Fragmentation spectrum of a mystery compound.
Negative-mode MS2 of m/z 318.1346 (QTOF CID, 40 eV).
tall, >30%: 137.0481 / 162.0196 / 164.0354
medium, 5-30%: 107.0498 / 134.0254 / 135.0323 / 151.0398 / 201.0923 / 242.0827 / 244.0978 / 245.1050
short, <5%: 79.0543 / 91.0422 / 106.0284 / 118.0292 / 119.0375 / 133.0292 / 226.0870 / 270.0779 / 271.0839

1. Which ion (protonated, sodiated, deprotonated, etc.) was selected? [M-H]-
2. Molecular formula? C17H21NO5
3. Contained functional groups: carboxylic acid, amide, alcohol, benzene ring
4. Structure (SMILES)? C1(C(=O)O)CC=CCC1C(=O)Nc1ccc(OCC)c(CO)c1
